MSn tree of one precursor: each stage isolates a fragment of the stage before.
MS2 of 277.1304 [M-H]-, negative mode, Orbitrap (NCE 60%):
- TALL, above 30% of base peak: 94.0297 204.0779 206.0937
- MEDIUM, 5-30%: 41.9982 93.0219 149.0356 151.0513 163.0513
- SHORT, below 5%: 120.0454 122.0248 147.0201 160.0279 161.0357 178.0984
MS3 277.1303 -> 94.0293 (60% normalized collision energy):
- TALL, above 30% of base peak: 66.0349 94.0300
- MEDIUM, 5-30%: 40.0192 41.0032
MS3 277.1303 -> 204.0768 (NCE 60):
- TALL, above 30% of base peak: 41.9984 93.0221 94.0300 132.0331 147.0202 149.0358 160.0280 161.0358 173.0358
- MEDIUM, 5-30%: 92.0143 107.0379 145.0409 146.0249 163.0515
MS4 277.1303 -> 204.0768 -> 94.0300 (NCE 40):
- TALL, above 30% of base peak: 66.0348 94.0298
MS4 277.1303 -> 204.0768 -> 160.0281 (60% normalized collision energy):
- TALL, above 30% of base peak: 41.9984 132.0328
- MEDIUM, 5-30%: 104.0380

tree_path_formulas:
C13H17N4O3- -(C8H13N3O2)-> C5H4NO-
C13H17N4O3- -(C3H7NO)-> C10H10N3O2- -(C5H6N2O)-> C5H4NO-
C13H17N4O3- -(C3H7NO)-> C10H10N3O2- -(C2H6N)-> C8H4N2O2-
Formula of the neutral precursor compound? C13H18N4O3
Connectivity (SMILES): CCNC(=O)N1CCN(C(=O)c2cncc(O)c2)CC1
